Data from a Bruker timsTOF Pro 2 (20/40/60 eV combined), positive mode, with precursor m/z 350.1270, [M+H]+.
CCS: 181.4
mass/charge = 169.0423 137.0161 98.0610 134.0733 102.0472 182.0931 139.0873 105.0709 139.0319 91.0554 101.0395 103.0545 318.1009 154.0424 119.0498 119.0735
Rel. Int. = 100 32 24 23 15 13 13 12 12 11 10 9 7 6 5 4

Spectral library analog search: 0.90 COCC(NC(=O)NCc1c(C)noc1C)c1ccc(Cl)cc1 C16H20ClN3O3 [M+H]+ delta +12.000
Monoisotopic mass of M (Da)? 349.1193
Formulas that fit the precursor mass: C17H20ClN3O3 (+1.2 ppm), C14H21ClFN3O4 (-2.1 ppm), C18H23NO2S2 (+7.7 ppm); 80 CHNOPSFCl formulas within 10 ppm
Which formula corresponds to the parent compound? C17H20ClN3O3
Major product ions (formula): 169.0423 C9H10ClO+; 137.0161 C8H6Cl+; 102.0472 C8H6+
Molecular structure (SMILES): COCC(NC(=O)Nc1c(C)noc1C1CC1)c1ccc(Cl)cc1
